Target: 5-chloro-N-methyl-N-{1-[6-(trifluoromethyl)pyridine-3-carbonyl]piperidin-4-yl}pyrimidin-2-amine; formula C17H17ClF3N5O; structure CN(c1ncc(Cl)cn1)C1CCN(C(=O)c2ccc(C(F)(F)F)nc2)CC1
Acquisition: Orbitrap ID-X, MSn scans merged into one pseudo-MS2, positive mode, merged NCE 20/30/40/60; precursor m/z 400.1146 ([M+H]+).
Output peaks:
Tall (over 30%): 164.0316, 174.0161 [C7H3F3NO+], 257.0896 [C12H12F3N2O+] | Medium (5 to 30%): 51.0229 [C4H3+], 75.0040, 96.0243, 104.0130 [C6H2NO+], 114.0349, 144.0304, 146.0211 [C6H3F3N+], 203.0427 [C8H6F3N2O+], 400.1142 [C17H18ClF3N5O+]
